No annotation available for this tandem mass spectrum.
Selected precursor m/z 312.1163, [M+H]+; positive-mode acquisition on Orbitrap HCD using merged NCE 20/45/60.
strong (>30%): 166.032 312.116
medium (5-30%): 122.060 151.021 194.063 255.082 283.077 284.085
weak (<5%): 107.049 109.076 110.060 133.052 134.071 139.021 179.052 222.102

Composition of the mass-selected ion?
C17H18N3OS+
Interpreted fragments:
284.085 C15H14N3OS+, 283.077 C15H13N3OS+, 107.049 C7H7O+
Chemical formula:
C17H17N3OS
Ring/double-bond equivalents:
11
Top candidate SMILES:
CCOc1ccc(-c2csc(Nc3cc(C)ccn3)n2)cc1
